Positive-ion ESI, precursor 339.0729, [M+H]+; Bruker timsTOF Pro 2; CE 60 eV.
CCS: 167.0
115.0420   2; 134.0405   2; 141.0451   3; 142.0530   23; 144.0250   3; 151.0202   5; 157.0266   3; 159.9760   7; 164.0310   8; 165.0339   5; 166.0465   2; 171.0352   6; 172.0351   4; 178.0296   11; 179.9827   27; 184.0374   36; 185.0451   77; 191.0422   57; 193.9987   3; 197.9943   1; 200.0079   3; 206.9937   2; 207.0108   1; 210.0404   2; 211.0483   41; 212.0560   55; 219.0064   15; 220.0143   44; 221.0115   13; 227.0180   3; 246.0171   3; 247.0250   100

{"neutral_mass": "338.0645", "formula": "C13H14ClF3N2O3", "groups": "ester, methoxy, pyridine, pyrrolidine, trifluoromethyl, aryl chloride", "smiles": "COC(=O)C1CC(OC)CN1c1ncc(C(F)(F)F)cc1Cl"}
